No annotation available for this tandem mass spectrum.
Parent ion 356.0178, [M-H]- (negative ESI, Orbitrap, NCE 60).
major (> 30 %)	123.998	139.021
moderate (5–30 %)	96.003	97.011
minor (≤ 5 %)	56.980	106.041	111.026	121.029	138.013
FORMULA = C15H16ClNO3S2
NAME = N-(2-(5-acetylthiophen-2-yl)ethyl)-3-chloro-2-methylbenzenesulfonamide
SMILES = CC(=O)c1ccc(CCNS(=O)(=O)c2cccc(Cl)c2C)s1
